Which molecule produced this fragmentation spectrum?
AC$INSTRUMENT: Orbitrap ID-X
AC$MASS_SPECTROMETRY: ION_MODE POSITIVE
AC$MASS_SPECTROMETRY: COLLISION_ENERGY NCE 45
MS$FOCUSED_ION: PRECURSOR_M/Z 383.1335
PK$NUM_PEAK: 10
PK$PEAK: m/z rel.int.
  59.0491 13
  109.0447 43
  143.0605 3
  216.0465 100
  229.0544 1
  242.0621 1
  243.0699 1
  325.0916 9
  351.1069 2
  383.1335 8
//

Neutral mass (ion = [M+H]+): 383.1335 - 1.0073 = 382.1262 Da.
formula_candidates=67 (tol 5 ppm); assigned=C20H19FN4OS; error=-0.4 ppm; rdbe=13
Working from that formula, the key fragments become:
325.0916 C17H14FN4S+, loss of C3H6O
109.0447 C7H6F+, loss of C13H14N4OS; fluorobenzyl
59.0491 C3H7O+, loss of C17H13FN4S
Give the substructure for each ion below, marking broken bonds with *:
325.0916 *n1c(SCc2ccccc2F)nnc1-c1c[nH]c2ccccc12
109.0447 *Cc1ccccc1F
59.0491 *CCOC
Output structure COCCn1c(SCc2ccccc2F)nnc1-c1c[nH]c2ccccc12, formula C20H19FN4OS.
